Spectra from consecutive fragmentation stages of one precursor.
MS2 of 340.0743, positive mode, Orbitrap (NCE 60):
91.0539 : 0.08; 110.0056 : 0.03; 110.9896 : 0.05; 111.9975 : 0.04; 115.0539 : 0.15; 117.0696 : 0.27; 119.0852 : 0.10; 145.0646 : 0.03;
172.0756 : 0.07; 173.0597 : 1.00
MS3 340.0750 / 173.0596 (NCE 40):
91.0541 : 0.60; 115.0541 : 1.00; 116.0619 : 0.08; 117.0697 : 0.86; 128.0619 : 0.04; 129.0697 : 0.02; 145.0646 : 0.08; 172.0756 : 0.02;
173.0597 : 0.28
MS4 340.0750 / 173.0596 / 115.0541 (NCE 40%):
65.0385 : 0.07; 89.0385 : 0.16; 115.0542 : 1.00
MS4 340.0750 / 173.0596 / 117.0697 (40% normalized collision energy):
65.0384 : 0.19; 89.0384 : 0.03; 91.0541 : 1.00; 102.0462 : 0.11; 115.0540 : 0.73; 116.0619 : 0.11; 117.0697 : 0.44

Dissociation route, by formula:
C17H14N3O3S+, minus C6H5N3OS gives C11H9O2+, minus C2H2O2 gives C9H7+
C17H14N3O3S+, minus C6H5N3OS gives C11H9O2+, minus C2O2 gives C9H9+
1. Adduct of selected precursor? [M+H]+
2. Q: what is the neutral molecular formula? C17H13N3O3S
3. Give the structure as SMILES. c1(C)c(C(=O)Nc2nonc2-c2cccs2)oc2cc(C)ccc12
4. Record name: 3,6-dimethyl-N-[4-(2-thienyl)-1,2,5-oxadiazol-3-yl]-1-benzofuran-2-carboxamide
